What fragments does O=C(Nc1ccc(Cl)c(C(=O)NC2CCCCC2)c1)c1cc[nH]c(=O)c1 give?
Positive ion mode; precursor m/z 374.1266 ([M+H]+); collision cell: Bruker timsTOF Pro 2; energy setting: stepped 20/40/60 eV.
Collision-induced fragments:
High | 275.0226 [C13H8ClN2O3+]
Mid | 94.0293 [C5H4NO+] 122.0242 [C6H4NO2+] 247.0276 [C12H8ClN2O2+] 292.0490 [C13H11ClN3O3+] 374.1273 [C19H21ClN3O3+]
Low | 184.0638 211.0510 [C12H7N2O2+] 212.0583 229.0170 [C12H6ClN2O+]
Ion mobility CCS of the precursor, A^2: 188.3
